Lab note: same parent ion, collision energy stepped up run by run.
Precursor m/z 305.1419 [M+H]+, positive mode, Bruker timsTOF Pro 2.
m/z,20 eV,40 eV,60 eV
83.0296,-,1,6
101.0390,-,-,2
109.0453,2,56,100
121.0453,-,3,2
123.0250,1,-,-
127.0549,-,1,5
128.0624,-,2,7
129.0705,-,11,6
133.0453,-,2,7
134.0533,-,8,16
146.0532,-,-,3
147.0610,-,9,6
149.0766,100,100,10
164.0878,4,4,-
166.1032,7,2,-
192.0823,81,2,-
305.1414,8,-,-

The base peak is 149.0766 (C10H10F+) when the collision energy is low and 109.0453 (C7H6F+) when it is high.
{"formula": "C15H17FN4O2", "smiles": "Cc1nonc1CNC(=O)N1CCC(c2cccc(F)c2)C1"}
